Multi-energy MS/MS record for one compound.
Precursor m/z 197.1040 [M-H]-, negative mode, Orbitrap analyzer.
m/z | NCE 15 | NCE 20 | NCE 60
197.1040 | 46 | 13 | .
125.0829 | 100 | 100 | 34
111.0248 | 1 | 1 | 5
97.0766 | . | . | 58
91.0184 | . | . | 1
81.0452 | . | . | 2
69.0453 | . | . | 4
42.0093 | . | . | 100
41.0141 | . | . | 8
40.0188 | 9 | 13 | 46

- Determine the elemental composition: C8H14N4O2
- Annotated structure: CC(C(=O)O)n1nnnc1C(C)(C)C
